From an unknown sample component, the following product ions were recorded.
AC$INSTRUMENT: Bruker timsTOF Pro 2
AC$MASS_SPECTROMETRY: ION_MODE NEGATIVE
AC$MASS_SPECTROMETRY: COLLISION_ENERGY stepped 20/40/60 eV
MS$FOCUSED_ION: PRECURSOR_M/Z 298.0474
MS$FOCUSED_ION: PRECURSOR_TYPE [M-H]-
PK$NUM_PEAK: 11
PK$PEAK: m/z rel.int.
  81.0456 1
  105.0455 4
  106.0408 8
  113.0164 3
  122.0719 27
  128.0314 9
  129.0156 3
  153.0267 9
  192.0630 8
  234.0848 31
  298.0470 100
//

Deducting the [M-H]- adduct from the precursor gives 298.0474 + 1.0073 = 299.0547 Da.
Accurate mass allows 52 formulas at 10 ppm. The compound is C12H11F2N3O2S (+2.2 ppm, 8 rings plus double bonds).
Subformula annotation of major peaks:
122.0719 C6H8N3-, loss of C6H2F2O2S
106.0408 C5H4N3-, loss of C7H6F2O2S
105.0455 C6H5N2-, loss of C6H5F2NO2S
Record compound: N-(4,6-dimethylpyrimidin-2-yl)-3,5-difluorobenzene-1-sulfonamide [C12H11F2N3O2S] Cc1cc(C)nc(NS(=O)(=O)c2cc(F)cc(F)c2)n1
